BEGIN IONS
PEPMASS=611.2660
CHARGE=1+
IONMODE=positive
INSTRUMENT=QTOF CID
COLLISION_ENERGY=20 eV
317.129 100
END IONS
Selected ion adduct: [2M+Na]+. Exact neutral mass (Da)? 294.1380. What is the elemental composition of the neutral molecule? C15H19FN2O3.
